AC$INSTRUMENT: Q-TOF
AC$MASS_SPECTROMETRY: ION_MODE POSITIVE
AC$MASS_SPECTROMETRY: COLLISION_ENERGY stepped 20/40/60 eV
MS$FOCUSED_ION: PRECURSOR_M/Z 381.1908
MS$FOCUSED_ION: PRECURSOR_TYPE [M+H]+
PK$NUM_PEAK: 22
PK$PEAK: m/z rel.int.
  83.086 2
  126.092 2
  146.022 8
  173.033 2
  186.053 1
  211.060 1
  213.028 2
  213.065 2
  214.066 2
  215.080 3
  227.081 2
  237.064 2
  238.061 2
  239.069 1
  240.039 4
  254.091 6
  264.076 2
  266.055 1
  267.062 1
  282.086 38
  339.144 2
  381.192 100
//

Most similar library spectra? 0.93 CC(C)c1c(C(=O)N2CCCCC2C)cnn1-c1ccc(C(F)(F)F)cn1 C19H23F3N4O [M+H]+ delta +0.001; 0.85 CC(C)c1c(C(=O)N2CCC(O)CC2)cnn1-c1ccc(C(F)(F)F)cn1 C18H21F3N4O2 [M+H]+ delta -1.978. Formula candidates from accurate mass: C21H32O2S2 (-2.2 ppm), C19H23F3N4O (+3.0 ppm), C11H25ClN10O3 (+9.4 ppm); 72 CHNOPSFCl formulas within 10 ppm. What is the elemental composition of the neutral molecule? C19H23F3N4O. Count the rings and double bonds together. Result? 9. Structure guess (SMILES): CC(C)c1c(C(=O)N2CCC(C)(C)C2)cnn1-c1ccc(C(F)(F)F)cn1.
